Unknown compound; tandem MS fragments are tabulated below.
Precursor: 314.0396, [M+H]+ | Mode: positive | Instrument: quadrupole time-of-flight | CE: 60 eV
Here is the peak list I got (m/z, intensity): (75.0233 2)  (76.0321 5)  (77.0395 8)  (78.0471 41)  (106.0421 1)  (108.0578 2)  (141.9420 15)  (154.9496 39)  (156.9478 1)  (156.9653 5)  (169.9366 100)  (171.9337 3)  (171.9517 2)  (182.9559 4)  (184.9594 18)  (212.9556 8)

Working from [M+H]+: M = 314.0396 - 1.0073 = 313.0323 Da.
Allowing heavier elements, C13H16BrNO3 fits at +3.1 ppm (RDBE 6).
Taking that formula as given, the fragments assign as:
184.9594 C7H6BrO+, loss of C6H11NO2
169.9366 C6H3BrO+, loss of C7H14NO2
154.9496 C6H4Br+, loss of C7H13NO3
141.9420 C5H3Br+, loss of C8H14NO3
78.0471 C6H6+, loss of C7H11BrNO3
Substructures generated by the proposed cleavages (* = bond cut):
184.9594 *c1cc(OC)ccc1Br
169.9366 *Oc1ccc(Br)c(*)c1
154.9496 *c1ccc(Br)c(*)c1
Conclusion: 2-bromo-5-methoxy-N-[(oxolan-2-yl)methyl]benzamide, C13H16BrNO3, COc1ccc(Br)c(C(=O)NCC2CCCO2)c1.
